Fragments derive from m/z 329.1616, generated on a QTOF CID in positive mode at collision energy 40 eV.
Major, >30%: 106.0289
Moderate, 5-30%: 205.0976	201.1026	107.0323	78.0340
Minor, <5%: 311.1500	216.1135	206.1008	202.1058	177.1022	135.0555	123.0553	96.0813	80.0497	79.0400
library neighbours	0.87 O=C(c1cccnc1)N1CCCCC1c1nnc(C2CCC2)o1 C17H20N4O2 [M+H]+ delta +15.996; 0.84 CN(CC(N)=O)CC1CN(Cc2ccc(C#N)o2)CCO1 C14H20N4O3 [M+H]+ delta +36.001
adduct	[M+H]+
candidate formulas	C10H20N10OS (+0.3 ppm), C16H28Cl2F2 (+2.2 ppm), C17H20N4O3 (+2.4 ppm), C11H22F2N4O5 (-4.6 ppm), C11H21N8O2P (+5.5 ppm); 44 CHNOPSFCl formulas within 10 ppm
formula	C17H20N4O3
groups	amide, alcohol, pyridine, piperidine
smiles	O=C(c1ccncc1)N1CCCC(O)(Cc2nc(C3CC3)no2)C1
name	3-[(3-cyclopropyl-1,2,4-oxadiazol-5-yl)methyl]-1-(pyridine-4-carbonyl)piperidin-3-ol
